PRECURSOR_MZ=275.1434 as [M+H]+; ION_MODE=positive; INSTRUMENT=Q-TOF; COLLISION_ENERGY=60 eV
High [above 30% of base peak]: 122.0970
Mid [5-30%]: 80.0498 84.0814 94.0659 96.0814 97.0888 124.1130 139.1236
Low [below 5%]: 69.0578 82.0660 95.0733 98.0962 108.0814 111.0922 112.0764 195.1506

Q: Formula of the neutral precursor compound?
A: C12H22N2O3S
Q: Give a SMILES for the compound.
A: CC(C(=O)NC1CCN2CCCCC12)S(C)(=O)=O
Q: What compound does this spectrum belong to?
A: 2-methanesulfonyl-N-(octahydroindolizin-1-yl)propanamide
